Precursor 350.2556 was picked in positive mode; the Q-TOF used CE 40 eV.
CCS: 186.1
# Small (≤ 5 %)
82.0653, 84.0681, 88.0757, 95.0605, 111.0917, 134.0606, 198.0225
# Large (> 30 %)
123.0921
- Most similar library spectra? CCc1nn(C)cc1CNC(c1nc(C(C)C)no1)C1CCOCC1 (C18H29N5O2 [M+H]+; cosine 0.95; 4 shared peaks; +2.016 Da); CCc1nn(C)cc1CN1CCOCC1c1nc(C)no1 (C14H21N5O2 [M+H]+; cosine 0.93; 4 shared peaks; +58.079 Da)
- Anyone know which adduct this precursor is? [M+H]+
- Monoisotopic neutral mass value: 349.2478
- Which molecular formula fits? C18H31N5O2
- Peak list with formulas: 123.0921 C7H11N2+
- Detected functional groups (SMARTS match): amide, tertiary amine, piperazine, morpholine, pyrazole
- Identify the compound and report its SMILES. Cn1cc(CN2CCN(C(C)C(=O)N3CCOCC3)CC2)c(CC)n1
